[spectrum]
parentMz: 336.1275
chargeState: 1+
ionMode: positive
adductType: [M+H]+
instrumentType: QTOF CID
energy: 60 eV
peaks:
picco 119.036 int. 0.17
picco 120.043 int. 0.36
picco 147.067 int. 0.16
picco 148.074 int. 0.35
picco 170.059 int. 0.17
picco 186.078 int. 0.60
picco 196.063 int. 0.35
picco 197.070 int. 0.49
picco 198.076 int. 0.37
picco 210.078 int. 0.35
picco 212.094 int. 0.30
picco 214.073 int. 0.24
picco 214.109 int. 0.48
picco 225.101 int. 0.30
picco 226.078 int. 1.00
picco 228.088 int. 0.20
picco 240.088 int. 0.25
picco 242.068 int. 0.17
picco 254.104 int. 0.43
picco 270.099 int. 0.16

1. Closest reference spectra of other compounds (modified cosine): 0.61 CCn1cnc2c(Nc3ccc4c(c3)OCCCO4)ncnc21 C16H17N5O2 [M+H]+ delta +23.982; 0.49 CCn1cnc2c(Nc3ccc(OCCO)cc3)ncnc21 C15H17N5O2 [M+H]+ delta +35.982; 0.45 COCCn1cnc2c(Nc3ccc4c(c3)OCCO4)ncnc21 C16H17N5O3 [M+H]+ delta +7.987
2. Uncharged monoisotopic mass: 335.1194
3. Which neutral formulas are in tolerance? C15H15F2N5O2 (+2.5 ppm), C16H24Cl2FNO (-5.0 ppm), C11H24Cl2FN3O3 (+7.0 ppm), C12H21F4NO3S (+7.2 ppm), C8H20F3N7S2 (+8.5 ppm); 60 CHNOPSFCl formulas within 10 ppm
4. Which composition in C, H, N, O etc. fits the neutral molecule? C15H15F2N5O2
5. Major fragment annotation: 254.104 C13H12N5O+, 240.088 C12H10N5O+, 120.043 C7H6NO+
6. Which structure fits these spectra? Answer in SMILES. CCn1cnc2c(Nc3ccc(OC(F)F)c(OC)c3)ncnc21
7. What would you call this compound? N-[4-(difluoromethoxy)-3-methoxyphenyl]-9-ethyl-9H-purin-6-amine
